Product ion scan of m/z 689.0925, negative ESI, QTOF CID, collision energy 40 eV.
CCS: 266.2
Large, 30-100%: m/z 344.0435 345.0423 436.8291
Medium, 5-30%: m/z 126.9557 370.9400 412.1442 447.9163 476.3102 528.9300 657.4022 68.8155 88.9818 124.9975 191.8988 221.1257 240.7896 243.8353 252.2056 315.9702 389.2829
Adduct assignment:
[2M-H]-
Assigned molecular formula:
C12H10F3N5O2S
SMILES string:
Cc1ccc(C#N)cc1S(=O)(=O)Nc1ncn(CC(F)(F)F)n1
What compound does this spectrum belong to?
5-cyano-2-methyl-N-[1-(2,2,2-trifluoroethyl)-1H-1,2,4-triazol-3-yl]benzene-1-sulfonamide
